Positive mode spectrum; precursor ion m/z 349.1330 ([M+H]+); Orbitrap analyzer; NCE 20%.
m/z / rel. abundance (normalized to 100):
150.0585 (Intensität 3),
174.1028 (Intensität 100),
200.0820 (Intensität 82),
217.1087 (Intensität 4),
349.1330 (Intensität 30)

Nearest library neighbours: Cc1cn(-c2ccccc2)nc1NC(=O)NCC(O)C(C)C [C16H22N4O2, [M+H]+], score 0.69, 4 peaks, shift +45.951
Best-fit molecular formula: C16H20N4O3S
What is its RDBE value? 9
Functional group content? sulfone, urea, benzene ring, pyrazole
Best-matching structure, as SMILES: Cc1cc(NC(=O)NC2(C)CCS(=O)(=O)C2)nn1-c1ccccc1
